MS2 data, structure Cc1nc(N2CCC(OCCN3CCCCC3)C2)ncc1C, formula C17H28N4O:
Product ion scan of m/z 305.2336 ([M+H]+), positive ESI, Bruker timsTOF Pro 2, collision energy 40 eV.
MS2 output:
107.062 59 C6H7N2+
112.113 999 C7H14N+
161.095 134
174.104 116 C10H12N3+
176.119 892 C10H14N3+
192.113 64 C10H14N3O+
